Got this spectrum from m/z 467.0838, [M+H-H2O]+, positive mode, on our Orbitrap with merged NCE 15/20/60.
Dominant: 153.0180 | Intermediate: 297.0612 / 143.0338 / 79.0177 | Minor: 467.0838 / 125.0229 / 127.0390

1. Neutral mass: 484.0853
2. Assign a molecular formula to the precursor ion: C20H19O13+
3. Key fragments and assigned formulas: 297.0612 C13H13O8+; 153.0180 C7H5O4+; 143.0338 C6H7O4+; 125.0229 C6H5O3+; 79.0177 C5H3O+
4. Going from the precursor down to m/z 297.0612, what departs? C7H6O5
5. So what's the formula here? C20H20O14
6. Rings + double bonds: 11
7. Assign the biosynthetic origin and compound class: Shikimates and Phenylpropanoids > Phenolic acids (C6-C1) > Gallotannins
8. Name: Hamamelitannin
9. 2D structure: O=C(OCC1OC(O)C(O)(COC(=O)c2cc(O)c(O)c(O)c2)C1O)c1cc(O)c(O)c(O)c1
10. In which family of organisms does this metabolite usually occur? Hamamelidaceae
